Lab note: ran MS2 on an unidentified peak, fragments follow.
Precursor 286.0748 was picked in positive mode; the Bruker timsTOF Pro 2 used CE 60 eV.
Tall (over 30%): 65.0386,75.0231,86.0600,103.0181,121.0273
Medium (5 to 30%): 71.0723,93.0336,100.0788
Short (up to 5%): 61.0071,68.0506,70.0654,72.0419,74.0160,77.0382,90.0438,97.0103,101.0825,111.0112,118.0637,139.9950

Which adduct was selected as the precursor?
[M+H]+
Suggest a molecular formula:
C12H15NO5S
SMILES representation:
CC1COCCN1S(=O)(=O)c1ccc(C(=O)O)cc1
Give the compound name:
4-[(3-methylmorpholin-4-yl)sulfonyl]benzoic acid
